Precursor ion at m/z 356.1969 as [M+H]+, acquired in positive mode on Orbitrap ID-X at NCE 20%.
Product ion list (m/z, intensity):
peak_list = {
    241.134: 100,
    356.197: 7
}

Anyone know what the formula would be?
C20H25N3O3
Propose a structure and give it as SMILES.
O=C(C1CCCCN1Cc1cc(-c2ccccc2)no1)N1CCOCC1
